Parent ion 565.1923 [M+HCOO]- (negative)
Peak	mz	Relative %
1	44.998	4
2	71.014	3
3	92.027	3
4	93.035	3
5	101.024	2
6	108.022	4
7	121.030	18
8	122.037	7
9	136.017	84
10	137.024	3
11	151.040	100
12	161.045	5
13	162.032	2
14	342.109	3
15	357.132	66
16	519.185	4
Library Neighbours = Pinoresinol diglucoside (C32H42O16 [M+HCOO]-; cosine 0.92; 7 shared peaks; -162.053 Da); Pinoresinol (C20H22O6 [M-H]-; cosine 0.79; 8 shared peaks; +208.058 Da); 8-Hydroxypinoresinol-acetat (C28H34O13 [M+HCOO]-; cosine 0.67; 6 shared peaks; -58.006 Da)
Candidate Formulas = C20H33FN6O5S2 (+0.6 ppm), C26H32O11 (-0.7 ppm), C17H38Cl2N8O2S2 (+0.9 ppm), C24H37FO7S2 (-4.6 ppm); 210 CHNOPSFCl formulas within 5 ppm
Formula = C26H32O11
Fragments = 161.045 C6H9O5-, 151.040 C8H7O3-, 136.017 C7H4O3-, 122.037 C7H6O2-, 121.030 C7H5O2-
Groups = phenol, alcohol, methoxy, glycoside, benzene ring
Smiles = COc1cc(C2OCC3C(c4ccc(OC5OC(CO)C(O)C(O)C5O)c(OC)c4)OCC23)ccc1O
Name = Symplocosin
Reported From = Cistanche tubulosa, Cistanche phelypaea and others
Instrument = Orbitrap ID-X, MSn scans merged into one pseudo-MS2
Collision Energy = merged NCE 15/20/30/40/60
